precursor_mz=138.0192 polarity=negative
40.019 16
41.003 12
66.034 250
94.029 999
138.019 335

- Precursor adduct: [M-H]-
- What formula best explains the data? C6H5NO3
- Assign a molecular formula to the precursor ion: C6H4NO3-
- Putative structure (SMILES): O=C(O)c1ncccc1O
- Exam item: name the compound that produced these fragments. 3-HYDROXYPICOLINIC ACID
- Isolated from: Streptomyces virginiae, Aloe africana
- Which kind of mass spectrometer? Orbitrap ID-X
- Energy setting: merged NCE 20/30/60
